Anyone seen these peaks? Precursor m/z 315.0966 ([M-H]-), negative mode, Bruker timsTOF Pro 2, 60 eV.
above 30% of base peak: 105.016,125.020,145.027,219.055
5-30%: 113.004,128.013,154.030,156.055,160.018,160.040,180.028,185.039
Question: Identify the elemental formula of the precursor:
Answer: C14H14F3N2O3-
Question: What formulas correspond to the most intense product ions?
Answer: 145.027 C7H4F3-; 128.013 C8H2NO-; 125.020 C7H3F2-
Question: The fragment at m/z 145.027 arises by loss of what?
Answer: C7H10N2O3
Question: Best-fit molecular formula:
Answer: C14H15F3N2O3
Question: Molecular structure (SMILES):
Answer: NC(=O)C1(O)CCN(C(=O)c2ccc(F)c(C(F)F)c2)CC1
